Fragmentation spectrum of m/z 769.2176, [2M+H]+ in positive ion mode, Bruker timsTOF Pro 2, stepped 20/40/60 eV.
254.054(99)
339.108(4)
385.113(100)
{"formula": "C16H15F3N4O4", "precursor_ion": "C32H31F6N8O8+"}
